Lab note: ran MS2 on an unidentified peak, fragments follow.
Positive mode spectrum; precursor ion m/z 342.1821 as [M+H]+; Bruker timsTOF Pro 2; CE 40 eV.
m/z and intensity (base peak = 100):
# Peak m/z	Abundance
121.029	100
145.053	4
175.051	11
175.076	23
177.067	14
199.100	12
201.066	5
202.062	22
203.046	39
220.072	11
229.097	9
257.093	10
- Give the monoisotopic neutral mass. 341.1739
- Ion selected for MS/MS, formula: C19H24N3O3+
- Peak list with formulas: 257.093 C14H13N2O3+, 229.097 C13H13N2O2+, 220.072 C10H10N3O3+, 203.046 C10H7N2O3+, 202.062 C10H8N3O2+, 201.066 C11H9N2O2+, 177.067 C9H9N2O2+, 175.051 C9H7N2O2+
- Fragment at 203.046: C10H7N2O3+
- Which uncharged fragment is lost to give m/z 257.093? C5H11N
- MolecularFormula: C19H23N3O3
- DBE: 10
- Detected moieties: amide; benzene ring
- SMILES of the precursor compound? C1CC1COc1ccc(-c2nc(CC(=O)NC3CCCC3)no2)cc1
